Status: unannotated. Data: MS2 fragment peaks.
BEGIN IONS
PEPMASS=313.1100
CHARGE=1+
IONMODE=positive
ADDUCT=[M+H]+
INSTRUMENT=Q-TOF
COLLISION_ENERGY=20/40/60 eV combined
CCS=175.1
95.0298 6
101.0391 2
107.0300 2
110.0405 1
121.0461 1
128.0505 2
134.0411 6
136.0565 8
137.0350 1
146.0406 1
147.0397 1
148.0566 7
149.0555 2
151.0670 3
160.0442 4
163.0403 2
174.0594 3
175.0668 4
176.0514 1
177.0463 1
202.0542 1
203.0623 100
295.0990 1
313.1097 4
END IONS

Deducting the [M+H]+ adduct from the precursor gives 313.1100 - 1.0073 = 312.1027 Da.
Accurate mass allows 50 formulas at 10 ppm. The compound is C16H13FN4O2 (+1.5 ppm, 12 rings plus double bonds).
Product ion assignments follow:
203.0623 C11H8FN2O+, loss of C5H6N2O
175.0668 C10H8FN2+, loss of C6H6N2O2
160.0442 C9H5FN2+, loss of C7H9N2O2
95.0298 C6H4F+, loss of C10H10N4O2
Substructures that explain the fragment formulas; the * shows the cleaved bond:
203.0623 *C(=O)c1cnn(-c2ccc(F)cc2)c1C
175.0668 *c1cnn(-c2ccc(F)cc2)c1C
160.0442 *c1cnn(-c2ccc(F)cc2)c1*
95.0298 *c1ccc(F)cc1
The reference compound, N(C(=O)c1cnn(-c2ccc(F)cc2)c1C)c1cccnc1O, has the formula C16H13FN4O2.
